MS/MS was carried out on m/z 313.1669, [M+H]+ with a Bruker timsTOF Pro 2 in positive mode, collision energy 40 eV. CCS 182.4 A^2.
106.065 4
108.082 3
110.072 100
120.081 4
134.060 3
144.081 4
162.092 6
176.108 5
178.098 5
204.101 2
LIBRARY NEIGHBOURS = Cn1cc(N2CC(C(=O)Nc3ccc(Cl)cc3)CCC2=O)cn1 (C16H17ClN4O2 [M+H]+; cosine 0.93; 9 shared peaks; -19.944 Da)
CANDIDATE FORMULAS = C10H20N10S (+1.0 ppm), C17H20N4O2 (+3.2 ppm), C12H26FN2O4P (-5.8 ppm); 31 CHNOPSFCl formulas within 10 ppm
FORMULA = C17H20N4O2
SMILES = Cc1ccc(NC(=O)C2CCC(=O)N(c3cnn(C)c3)C2)cc1
